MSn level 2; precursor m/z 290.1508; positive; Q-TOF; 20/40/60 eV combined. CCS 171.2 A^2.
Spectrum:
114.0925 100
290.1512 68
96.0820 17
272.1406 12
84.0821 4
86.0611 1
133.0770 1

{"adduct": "[M+H]+", "formula": "C15H19N3O3", "groups": "amide; lactam; alcohol; tertiary amine; benzene ring; piperidine", "smiles": "O=C1CN(C(=O)CN2CCCC(O)C2)c2ccccc2N1", "name": "4-[2-(3-hydroxypiperidin-1-yl)acetyl]-1,2,3,4-tetrahydroquinoxalin-2-one"}
